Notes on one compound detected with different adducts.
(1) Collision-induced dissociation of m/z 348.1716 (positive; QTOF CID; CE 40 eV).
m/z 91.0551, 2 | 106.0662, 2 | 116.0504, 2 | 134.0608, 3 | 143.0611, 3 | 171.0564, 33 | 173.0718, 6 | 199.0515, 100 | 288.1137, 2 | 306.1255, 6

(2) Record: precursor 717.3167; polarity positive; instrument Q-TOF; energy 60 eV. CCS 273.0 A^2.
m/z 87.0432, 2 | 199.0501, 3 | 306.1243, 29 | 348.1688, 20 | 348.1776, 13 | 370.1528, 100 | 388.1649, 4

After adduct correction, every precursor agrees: 347.1643 from 348.1716 as [M+H]+; 347.1637 from 717.3167 as [2M+Na]+.
1. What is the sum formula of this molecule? C21H21N3O2
2. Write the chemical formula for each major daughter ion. from the [M+H]+ precursor, 306.1255 C18H16N3O2+; 199.0515 C11H7N2O2+; 173.0718 C10H9N2O+; 171.0564 C10H7N2O+; 143.0611 C9H7N2+
3. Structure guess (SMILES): Cc1cccc(C(C)C)c1NC(=O)c1cccc(Oc2cnccn2)c1
